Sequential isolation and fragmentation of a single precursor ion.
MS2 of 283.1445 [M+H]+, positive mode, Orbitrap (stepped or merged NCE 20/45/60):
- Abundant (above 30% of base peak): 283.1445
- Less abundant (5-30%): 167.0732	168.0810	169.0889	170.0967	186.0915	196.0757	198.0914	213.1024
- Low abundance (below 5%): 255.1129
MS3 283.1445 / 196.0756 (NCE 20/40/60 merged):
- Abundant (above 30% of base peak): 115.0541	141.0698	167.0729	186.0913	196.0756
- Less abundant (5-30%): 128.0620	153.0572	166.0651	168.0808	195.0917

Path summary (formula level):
C17H19N2O2+, minus C4H9NO gives C13H10NO+
Elemental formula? C17H18N2O2
Which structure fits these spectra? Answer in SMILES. Cc1cccc(-c2cncc(C(=O)NC3CCOC3)c2)c1
Can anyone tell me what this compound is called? 5-(3-methylphenyl)-N-(oxolan-3-yl)pyridine-3-carboxamide
